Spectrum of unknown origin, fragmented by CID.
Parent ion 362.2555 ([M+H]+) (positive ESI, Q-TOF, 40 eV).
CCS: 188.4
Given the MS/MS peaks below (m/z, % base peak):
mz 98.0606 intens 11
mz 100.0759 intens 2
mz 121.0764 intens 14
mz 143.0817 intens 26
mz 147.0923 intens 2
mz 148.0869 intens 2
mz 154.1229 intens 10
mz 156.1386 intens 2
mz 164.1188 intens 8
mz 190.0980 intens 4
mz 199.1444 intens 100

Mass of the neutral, [M+H]+ basis: 362.2555 - 1.0073 = 361.2482 Da
Exam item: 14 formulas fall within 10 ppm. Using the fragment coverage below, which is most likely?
C19H31N5O2 +1.2 ppm, 100%
C16H32FN5O3 -1.9 ppm, 85%
C17H36N3O3P -3.3 ppm, 84%
C18H36ClN3O2 -3.8 ppm, 84%
The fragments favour C19H31N5O2 (+1.2 ppm; RDBE 7).
Given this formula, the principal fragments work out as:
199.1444 C10H19N2O2+, loss of C9H13N3
154.1229 C9H16NO+, loss of C10H16N4O
143.0817 C6H11N2O2+, loss of C13H21N3
121.0764 C7H9N2+, loss of C12H23N3O2
98.0606 C5H8NO+, loss of C14H24N4O
Observed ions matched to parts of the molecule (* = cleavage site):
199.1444 *C(=O)NCC1CN(CC(C)C)CCO1
154.1229 *CC1CN(CC(C)C)CCO1
143.0817 *C(=O)NCC1CN(*)CCO1
Candidate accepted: CC(C)CN1CCOC(CNC(=O)N2CCN(c3ccccn3)CC2)C1, C19H31N5O2.
